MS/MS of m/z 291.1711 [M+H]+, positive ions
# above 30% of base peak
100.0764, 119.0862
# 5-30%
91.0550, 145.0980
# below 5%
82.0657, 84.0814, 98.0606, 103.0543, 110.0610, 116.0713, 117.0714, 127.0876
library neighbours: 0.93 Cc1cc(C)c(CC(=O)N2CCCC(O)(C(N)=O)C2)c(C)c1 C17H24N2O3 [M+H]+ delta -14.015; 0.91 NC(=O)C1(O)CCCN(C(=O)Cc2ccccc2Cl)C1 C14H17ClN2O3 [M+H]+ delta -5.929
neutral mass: 290.1630
candidate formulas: C13H23FN2O4 (-1.2 ppm), C16H22N2O3 (+2.7 ppm), C14H27O4P (-3.0 ppm), C16H25ClF2 (+8.7 ppm); 15 CHNOPSFCl formulas within 10 ppm
formula: C16H22N2O3
precursor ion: C16H23N2O3+
diagnostic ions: 91.0550 = benzyl/tropylium; 84.0814 = tetrahydropyridinium (piperidine type)
rdbe: 7
smiles: Cc1cccc(C)c1CC(=O)N1CCCC(O)(C(N)=O)C1
instrument: Bruker timsTOF Pro 2
collision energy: 40 eV
ccs: 165.2
